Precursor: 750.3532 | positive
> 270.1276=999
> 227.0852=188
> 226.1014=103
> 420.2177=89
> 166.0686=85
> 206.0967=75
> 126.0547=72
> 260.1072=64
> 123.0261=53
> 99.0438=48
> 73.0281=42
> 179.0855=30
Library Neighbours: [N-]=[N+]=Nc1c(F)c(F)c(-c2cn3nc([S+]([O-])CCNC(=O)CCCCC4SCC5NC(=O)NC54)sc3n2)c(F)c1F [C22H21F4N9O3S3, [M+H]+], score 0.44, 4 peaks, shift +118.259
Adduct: [M+H]+
Formula: C39H51N5O8S
Smiles: O(CCNC(=O)CCCCC1SCC2NC(=O)NC21)CCOCCOCCOCCC(=O)NCCC(=O)N1Cc2ccccc2C#Cc2ccccc21
Name: DBCO-PEG4-Biotin
Instrument: Orbitrap ID-X
Collision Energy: stepped or merged NCE 20/30/60
